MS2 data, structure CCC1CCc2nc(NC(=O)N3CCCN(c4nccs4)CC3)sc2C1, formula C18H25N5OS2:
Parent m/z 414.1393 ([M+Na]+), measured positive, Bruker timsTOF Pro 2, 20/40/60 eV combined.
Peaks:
{"x": [206.073, 414.134, 109.039, 360.144, 207.067, 359.134, 216.064, 208.068, 234.080, 190.090, 109.041, 165.009, 118.066, 341.125], "i": [100, 57, 6, 5, 5, 5, 5, 4, 4, 4, 3, 3, 3, 3], "annotation": ["C8H13N3NaS+", "", "", "", "", "", "", "", "", "", "", "", "", ""]}
